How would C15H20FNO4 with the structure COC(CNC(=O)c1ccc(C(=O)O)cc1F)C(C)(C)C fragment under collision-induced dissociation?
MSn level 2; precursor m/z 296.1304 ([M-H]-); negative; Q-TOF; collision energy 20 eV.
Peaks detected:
strong (>30%): 232.1344 [C14H18NO2-] 252.1406 [C14H19FNO2-] 296.1308 [C15H19FNO4-]
medium (5-30%): 117.0223 [C7H3NO-] 217.1108 [C13H15NO2-]
weak (<5%): 200.1073 [C13H14NO-]
